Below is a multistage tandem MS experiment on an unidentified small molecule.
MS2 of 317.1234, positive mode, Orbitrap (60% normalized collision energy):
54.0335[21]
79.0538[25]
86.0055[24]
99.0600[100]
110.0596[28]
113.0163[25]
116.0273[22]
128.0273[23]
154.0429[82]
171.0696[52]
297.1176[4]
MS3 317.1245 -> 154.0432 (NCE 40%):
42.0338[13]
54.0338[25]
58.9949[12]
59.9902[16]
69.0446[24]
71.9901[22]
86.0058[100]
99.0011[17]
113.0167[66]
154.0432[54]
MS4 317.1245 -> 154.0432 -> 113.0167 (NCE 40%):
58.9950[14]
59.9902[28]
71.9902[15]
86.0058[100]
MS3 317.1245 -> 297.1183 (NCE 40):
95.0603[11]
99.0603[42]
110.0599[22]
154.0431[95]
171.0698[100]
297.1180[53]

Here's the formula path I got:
C13H19F2N4OS+ -(C7H11F2NO)-> C6H8N3S+ -(C2H3N)-> C4H5N2S+
C13H19F2N4OS+ -(FH)-> C13H18FN4OS+
1. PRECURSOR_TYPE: [M+H]+
2. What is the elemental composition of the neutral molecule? C13H18F2N4OS
3. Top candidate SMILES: Cc1nnc(N2CC(NC(=O)C3CCC(F)(F)CC3)C2)s1
